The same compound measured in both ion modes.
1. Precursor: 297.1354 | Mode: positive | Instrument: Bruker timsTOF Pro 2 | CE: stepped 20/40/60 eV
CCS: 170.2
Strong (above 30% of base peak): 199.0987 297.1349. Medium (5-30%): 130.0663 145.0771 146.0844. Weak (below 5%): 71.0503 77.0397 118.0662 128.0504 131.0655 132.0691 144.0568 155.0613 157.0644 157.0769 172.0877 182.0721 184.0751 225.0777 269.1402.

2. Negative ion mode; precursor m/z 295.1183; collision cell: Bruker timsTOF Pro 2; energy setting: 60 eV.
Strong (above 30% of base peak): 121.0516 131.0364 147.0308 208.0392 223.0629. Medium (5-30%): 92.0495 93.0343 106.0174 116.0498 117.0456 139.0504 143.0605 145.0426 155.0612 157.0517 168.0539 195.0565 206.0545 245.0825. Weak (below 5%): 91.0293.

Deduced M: 296.1281 from 297.1354 as [M+H]+, 296.1256 from 295.1183 as [M-H]-.
1. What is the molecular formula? C16H16N4O2
2. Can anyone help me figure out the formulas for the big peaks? from the [M-H]- precursor, 245.0825 C15H9N4-; 223.0629 C12H7N4O-; 147.0308 C6H3N4O-; 131.0364 C6H3N4-; 121.0516 C5H5N4-
3. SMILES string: Cc1c(C#N)nn(-c2ccccc2)c1NC(=O)C1CCCO1
